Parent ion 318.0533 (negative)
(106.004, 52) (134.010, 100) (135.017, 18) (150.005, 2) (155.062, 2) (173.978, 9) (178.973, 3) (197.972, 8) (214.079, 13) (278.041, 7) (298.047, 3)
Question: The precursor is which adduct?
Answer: [M-H]-
Question: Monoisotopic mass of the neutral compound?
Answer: 319.0602
Question: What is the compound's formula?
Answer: C12H12F3N3O2S
Question: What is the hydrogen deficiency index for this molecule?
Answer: 7
Question: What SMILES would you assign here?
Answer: Cc1ccc(C)c(NS(=O)(=O)c2c[nH]nc2C(F)(F)F)c1
Question: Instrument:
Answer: Bruker timsTOF Pro 2
Question: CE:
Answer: 40 eV
Question: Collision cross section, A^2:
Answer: 159.7
